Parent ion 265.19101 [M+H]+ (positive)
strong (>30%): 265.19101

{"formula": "C15H24N2O2", "instrument": "Orbitrap ID-X", "collision_energy": "NCE 20"}
